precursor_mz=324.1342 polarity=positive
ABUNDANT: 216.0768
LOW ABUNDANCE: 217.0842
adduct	[M+H]+
formula	C18H17N3O3
precursor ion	C18H18N3O3+
smiles	Cc1ccccc1OCc1ccc(-c2nc(C#N)c(N(C)C)o2)o1
instrument	Orbitrap ID-X
collision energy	NCE 15
